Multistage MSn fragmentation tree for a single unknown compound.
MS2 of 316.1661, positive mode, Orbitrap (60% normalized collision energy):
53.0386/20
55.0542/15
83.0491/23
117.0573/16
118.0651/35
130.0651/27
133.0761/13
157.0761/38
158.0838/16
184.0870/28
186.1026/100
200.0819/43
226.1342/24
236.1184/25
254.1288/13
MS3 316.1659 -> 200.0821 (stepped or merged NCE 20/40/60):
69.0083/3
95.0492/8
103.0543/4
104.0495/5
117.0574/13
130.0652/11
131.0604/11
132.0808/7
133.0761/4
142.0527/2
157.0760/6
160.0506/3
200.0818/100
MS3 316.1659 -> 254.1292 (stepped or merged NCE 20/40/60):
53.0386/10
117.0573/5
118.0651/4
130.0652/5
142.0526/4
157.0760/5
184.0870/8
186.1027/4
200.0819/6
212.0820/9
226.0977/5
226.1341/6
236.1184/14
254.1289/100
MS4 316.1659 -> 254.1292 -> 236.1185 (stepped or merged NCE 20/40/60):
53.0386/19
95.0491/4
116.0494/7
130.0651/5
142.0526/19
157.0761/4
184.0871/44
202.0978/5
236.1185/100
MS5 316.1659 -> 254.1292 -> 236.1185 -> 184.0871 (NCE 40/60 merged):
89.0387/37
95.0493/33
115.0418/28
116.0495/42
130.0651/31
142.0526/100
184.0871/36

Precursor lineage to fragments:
C17H22N3O3+ -(C6H12O2)-> C11H10N3O+
C17H22N3O3+ -(C2H6O2)-> C15H16N3O+ -(H2O)-> C15H14N3+ -(C4H4)-> C11H10N3+
Adduct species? [M+H]+. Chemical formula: C17H21N3O3. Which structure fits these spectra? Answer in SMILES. COC1(C(=O)Nc2cc(C)n(-c3ccccc3)n2)CCOCC1.
